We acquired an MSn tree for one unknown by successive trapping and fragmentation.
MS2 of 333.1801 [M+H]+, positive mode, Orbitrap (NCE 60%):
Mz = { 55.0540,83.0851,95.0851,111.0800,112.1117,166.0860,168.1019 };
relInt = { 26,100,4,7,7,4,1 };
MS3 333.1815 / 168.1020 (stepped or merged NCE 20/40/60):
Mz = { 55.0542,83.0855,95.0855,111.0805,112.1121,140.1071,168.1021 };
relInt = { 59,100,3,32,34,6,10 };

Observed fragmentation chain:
C18H25N2O4+, minus C9H11NO2 gives C9H14NO2+
FORMULA	C18H24N2O4
SMILES	COC(=O)c1ccc(NC(=O)CNC(=O)C2CCCCC2)c(C)c1
NAME	Methyl 4-(2-(cyclohexanecarboxamido)acetamido)-3-methylbenzoate
